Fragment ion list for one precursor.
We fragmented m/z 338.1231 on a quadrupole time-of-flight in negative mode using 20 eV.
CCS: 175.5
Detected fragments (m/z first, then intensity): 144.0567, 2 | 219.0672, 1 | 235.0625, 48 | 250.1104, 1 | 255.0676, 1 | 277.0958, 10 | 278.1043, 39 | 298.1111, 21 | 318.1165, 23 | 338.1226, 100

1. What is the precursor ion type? [M-H]-
2. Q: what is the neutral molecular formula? C15H16F3N5O
3. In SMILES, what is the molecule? c1cccnc1-c1n[nH]cc1NC(=O)C1CN(C)CC1C(F)(F)F
